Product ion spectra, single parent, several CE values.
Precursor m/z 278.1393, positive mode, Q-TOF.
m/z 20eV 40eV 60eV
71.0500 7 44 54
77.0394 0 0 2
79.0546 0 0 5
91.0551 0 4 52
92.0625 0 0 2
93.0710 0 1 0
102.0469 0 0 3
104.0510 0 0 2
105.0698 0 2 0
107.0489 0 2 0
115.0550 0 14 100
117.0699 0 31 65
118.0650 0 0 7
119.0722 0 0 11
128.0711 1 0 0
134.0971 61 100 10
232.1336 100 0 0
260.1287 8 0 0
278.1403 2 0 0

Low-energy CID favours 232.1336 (C14H18NO2+), whereas high-energy CID favours 115.0550 (C9H7+).
{"adduct": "[M+H]+", "formula": "C15H19NO4", "smiles": "O1CCCC1C(=O)NCC(C)(C(=O)O)c1ccccc1"}
